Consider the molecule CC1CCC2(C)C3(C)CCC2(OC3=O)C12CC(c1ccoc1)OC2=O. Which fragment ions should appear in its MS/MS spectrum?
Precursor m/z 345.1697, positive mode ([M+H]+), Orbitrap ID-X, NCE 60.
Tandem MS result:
TALL: 93.0696	121.1010	105.0696	159.1167 | MEDIUM: 67.0540	91.0540	119.0854	79.0540	95.0489	81.0332	107.0852	145.0647
